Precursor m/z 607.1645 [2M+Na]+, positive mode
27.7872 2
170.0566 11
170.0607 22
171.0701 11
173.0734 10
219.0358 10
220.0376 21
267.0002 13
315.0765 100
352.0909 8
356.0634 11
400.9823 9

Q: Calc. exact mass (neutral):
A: 292.0882
Q: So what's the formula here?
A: C14H16N2O3S
Q: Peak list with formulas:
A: 173.0734 C7H13N2OS+
Q: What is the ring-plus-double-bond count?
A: 8
Q: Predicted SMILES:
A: Cc1cc(CS(=O)C(C)C(=O)Nc2ccccc2)no1
Q: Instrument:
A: Bruker timsTOF Pro 2
Q: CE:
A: 40 eV
Q: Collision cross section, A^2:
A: 228.2
